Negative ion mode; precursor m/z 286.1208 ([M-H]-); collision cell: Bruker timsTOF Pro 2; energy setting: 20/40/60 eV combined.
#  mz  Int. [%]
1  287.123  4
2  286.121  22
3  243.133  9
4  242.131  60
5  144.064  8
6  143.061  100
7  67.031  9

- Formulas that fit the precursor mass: C12H18FN3O4 (-0.2 ppm), C15H17N3O3 (+3.8 ppm), C15H17F4N (-5.7 ppm), C10H23FNO5P (-6.0 ppm), C9H18N7O2P (+7.4 ppm); 28 CHNOPSFCl formulas within 10 ppm
- Which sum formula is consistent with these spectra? C15H17N3O3
- Fragment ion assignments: 242.131 C14H16N3O-, 143.061 C9H7N2-, 67.031 C3H3N2-
- What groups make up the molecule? carboxylic acid, amide, benzene ring, imidazole
- What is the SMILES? CC(C)C(NC(=O)c1ccc(-n2ccnc2)cc1)C(=O)O
- What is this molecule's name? (2S)-2-{[4-(1H-imidazol-1-yl)phenyl]formamido}-3-methylbutanoic acid
